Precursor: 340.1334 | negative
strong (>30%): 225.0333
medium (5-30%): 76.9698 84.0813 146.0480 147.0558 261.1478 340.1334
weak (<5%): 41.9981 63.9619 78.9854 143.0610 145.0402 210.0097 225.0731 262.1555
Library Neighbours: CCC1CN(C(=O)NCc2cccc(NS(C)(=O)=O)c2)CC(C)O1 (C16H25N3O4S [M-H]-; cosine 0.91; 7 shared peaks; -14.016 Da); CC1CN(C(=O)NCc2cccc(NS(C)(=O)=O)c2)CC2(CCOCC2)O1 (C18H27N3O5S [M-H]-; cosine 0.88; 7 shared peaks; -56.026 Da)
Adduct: [M-H]-
Candidate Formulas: C18H20ClN5 (-0.1 ppm), C15H23N3O4S (-0.7 ppm), C13H17F2N7O2 (-1.5 ppm); 27 CHNOPSFCl formulas within 5 ppm
Formula: C15H23N3O4S
Fragments: 261.1478 C14H19N3O2-; 225.0333 C9H9N2O3S-; 210.0097 C8H6N2O3S-; 147.0558 C8H7N2O-; 146.0480 C8H6N2O-; 84.0813 C5H10N-; 76.9698 CHO2S-; 41.9981 CNO-
Diagnostic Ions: 41.9981 = cyanate
Smiles: CC1CN(C(=O)NCc2cccc(NS(C)(=O)=O)c2)CCCO1
Instrument: Orbitrap ID-X
Collision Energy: NCE 45
